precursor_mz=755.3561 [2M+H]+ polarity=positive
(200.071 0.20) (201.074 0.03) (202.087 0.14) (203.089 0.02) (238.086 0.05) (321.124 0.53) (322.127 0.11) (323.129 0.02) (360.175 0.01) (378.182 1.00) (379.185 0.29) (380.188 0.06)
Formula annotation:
C22H23N3O3
For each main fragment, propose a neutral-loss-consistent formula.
378.182 C22H24N3O3+; 321.124 C19H17N2O3+; 238.086 C15H12NO2+; 202.087 C12H12NO2+; 200.071 C12H10NO2+
Number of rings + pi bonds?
13
What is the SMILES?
O=C(Nc1cccc(C(=O)NC2CC2)c1)c1cccc(CN2CCCC2=O)c1
Instrument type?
Bruker timsTOF Pro 2
Energy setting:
20/40/60 eV combined
CCS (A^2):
267.6
